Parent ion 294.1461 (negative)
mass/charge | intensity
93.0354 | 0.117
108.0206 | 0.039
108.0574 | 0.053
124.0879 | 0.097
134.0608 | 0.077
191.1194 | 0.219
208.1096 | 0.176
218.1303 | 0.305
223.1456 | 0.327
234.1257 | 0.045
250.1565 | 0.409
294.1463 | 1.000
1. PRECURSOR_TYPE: [M-H]-
2. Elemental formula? C14H21N3O4
3. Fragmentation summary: 250.1565 C13H20N3O2-; 218.1303 C12H16N3O-; 208.1096 C10H14N3O2-
4. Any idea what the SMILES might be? CC(C)(C(=O)O)n1cc(NC(=O)CC2(OC)CCC2)cn1
5. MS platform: Bruker timsTOF Pro 2
6. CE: 20/40/60 eV combined
7. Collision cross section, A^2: 171.5
